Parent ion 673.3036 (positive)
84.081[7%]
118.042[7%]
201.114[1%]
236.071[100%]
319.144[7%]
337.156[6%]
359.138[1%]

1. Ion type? [2M+H]+
2. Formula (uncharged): C20H20N2O3
3. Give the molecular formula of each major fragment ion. 337.156 C20H21N2O3+; 319.144 C20H19N2O2+; 236.071 C15H10NO2+; 84.081 C5H10N+
4. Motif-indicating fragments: 84.081 = tetrahydropyridinium (piperidine type)
5. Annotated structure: N#Cc1cccc(OCc2cccc(C(=O)N3CCCC(O)C3)c2)c1
6. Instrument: Bruker timsTOF Pro 2
7. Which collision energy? 60 eV
8. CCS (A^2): 249.8
